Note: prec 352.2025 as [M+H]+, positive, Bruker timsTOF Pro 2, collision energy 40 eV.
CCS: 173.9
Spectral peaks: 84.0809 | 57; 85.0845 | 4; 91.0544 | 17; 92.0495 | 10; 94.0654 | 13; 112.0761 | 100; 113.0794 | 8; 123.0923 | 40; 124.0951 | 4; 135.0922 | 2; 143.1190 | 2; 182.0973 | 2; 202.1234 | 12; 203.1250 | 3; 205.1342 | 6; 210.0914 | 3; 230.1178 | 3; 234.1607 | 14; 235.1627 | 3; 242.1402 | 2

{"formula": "C21H25N3O2", "smiles": "CN(Cc1cccnc1)C(=O)C1CCCN(C(=O)Cc2ccccc2)C1"}
